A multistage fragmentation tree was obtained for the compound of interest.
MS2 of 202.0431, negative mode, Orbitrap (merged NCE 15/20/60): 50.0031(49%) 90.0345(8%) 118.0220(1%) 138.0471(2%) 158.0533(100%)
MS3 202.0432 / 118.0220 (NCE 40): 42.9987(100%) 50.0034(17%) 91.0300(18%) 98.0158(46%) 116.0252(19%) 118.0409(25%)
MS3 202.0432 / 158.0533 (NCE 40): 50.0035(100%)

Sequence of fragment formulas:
C7H6F2N3O2-, minus C4H4O2 gives C3H2F2N3-
C7H6F2N3O2-, minus CO2 gives C6H6F2N3-
- What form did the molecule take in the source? [M-H]-
- Empirical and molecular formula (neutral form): C7H7F2N3O2
- Which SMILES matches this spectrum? C1(n2nnc(C(=O)O)c2C(F)F)CC1
